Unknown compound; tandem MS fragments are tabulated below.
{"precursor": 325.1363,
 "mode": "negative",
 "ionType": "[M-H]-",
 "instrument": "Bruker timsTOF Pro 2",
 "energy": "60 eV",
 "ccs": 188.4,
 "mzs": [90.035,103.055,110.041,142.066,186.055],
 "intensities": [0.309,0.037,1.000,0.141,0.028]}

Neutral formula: C19H19FN2O2. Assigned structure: O=C(CNC(=O)c1ccc(C2CCC2)cc1)Nc1cccc(F)c1.
